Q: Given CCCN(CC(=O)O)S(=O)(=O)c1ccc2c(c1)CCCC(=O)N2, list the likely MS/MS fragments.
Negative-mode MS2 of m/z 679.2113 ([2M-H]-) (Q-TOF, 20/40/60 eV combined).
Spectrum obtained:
160.077 60
224.039 532
281.096 27
339.102 999
